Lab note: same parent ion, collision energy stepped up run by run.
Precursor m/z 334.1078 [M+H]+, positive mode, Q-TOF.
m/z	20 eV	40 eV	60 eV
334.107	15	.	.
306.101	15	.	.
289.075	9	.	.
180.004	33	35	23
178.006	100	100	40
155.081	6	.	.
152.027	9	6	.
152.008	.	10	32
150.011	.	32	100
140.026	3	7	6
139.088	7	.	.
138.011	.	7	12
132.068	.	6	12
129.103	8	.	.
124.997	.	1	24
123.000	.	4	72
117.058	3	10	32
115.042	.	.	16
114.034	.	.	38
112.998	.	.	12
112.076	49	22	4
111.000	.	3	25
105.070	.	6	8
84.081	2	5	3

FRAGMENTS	112.076 C6H10NO+; 111.000 C6H4Cl+
FORMULA	C15H16ClN5O2
SMILES	CC1NC(=O)CCC1NC(=O)c1cn(-c2ccccc2Cl)nn1
